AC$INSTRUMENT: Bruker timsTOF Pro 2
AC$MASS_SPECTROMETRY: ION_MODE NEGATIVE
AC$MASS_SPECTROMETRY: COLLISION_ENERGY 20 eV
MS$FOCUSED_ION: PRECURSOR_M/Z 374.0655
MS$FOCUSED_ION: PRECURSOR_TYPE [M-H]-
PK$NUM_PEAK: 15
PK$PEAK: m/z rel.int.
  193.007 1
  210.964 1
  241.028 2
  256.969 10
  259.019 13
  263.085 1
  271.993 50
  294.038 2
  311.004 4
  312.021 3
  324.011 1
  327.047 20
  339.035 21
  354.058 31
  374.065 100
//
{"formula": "C14H18FN3O4S2", "smiles": "COc1cc(F)c(S(=O)(=O)Nc2nnc(CC(C)C)s2)cc1OC"}
